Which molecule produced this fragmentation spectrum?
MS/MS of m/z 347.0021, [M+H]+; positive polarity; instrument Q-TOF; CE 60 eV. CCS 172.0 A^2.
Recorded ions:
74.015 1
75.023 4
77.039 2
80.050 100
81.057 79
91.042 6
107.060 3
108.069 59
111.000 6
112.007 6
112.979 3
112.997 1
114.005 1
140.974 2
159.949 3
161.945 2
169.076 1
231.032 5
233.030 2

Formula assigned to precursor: C13H13Cl2N2O3S+. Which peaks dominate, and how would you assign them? 111.000 C6H4Cl+; 108.069 C6H8N2+; 91.042 C6H5N+; 80.050 C5H6N+; 75.023 C6H3+. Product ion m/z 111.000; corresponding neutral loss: C7H9ClN2O3S. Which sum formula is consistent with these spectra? C13H12Cl2N2O3S. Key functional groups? methoxy; aniline nitrogen; sulfonamide; benzene ring; pyridine; aryl chloride. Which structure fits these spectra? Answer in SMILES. COc1cc(Cl)c(S(=O)(=O)Nc2cccc(C)n2)cc1Cl.
